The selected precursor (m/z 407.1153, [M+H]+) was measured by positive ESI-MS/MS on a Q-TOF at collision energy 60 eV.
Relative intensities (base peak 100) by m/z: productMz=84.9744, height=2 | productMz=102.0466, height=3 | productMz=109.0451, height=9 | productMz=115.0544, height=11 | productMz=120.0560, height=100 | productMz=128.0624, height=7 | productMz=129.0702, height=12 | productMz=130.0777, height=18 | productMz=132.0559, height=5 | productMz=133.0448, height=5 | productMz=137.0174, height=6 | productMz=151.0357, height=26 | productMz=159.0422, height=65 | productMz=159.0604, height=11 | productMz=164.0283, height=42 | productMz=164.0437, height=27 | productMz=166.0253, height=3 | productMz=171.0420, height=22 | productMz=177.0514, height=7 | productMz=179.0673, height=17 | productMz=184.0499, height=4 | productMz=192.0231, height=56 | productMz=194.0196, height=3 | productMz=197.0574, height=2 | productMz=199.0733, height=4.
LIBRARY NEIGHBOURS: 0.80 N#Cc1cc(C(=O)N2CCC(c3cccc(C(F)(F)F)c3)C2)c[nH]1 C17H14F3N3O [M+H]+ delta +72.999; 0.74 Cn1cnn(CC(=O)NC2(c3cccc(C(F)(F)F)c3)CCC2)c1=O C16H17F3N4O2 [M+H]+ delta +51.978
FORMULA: C19H17F3N4OS
FRAGMENTS: 192.0231 C8H6N3OS+; 171.0420 C9H6F3+; 159.0604 C11H8F+; 159.0422 C8H6F3+; 151.0357 C9H5F2+; 129.0702 C10H9+; 115.0544 C9H7+; 109.0451 C7H6F+
RDBE: 12
SMILES: Cn1cc(-c2nc(C(=O)NCC3(c4cccc(C(F)(F)F)c4)CC3)cs2)cn1
